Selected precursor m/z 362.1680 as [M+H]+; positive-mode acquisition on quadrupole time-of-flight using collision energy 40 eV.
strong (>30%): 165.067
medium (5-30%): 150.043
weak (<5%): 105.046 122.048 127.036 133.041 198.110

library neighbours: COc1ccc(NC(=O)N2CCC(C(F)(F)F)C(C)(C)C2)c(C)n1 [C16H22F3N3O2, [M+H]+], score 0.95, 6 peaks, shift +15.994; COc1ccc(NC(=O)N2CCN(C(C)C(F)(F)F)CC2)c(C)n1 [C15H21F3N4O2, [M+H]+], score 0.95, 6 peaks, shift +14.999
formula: C19H21F2N3O2
fragments: 165.067 C8H9N2O2+; 150.043 C7H6N2O2+
groups: methoxy, urea, benzene ring, pyridine, piperidine, aryl fluoride
smiles: COc1ccc(NC(=O)N2CCCC(c3cc(F)ccc3F)C2)c(C)n1
